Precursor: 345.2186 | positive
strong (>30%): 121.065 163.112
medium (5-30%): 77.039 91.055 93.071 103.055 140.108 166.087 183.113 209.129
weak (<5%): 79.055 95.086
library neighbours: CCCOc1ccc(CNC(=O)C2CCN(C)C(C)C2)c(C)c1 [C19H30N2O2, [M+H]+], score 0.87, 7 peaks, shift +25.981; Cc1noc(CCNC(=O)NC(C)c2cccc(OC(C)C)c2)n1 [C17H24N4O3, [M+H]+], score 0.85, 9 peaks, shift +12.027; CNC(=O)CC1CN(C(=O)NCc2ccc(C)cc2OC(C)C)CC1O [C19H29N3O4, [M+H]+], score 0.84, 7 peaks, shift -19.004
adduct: [M+H]+
candidate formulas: C10H29FN8O2S (-1.4 ppm), C12H30ClFN6O2 (+3.0 ppm), C20H28N2O3 (+3.9 ppm), C14H29N6O2P (+6.9 ppm); 27 CHNOPSFCl formulas within 10 ppm
formula: C20H28N2O3
diagnostic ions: 91.055 = benzyl/tropylium, 77.039 = phenyl
smiles: CC(C)Oc1ccc(C(C)NC(=O)N2CC3C4CCC(O4)C3C2)cc1
name: N-{1-[4-(propan-2-yloxy)phenyl]ethyl}-10-oxa-4-azatricyclo[5.2.1.0,2,6]decane-4-carboxamide
instrument: Bruker timsTOF Pro 2
collision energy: 20/40/60 eV combined
ccs: 192.4
